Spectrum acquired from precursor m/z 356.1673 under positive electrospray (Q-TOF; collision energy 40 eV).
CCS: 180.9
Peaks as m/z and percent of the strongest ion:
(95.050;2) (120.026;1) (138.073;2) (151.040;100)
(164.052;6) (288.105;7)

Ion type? [M+H]+. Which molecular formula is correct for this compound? C18H23F2NO4. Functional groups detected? amide, methoxy, benzene ring, morpholine. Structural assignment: COc1ccc(C(=O)N2CCOC(C(F)F)C2)c(OC2CCCC2)c1.
